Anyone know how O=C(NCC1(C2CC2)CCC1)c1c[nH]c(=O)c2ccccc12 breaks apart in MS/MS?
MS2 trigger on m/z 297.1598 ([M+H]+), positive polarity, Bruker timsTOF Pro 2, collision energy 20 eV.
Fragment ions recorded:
# MAJOR, above 30% of base peak
297.161 [C18H21N2O2+], 172.040 [C10H6NO2+]
# MODERATE, 5-30%
189.067 [C10H9N2O2+], 109.102 [C8H13+]
# MINOR, below 5%
126.128 [C8H16N+]
CCS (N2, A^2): 172.8
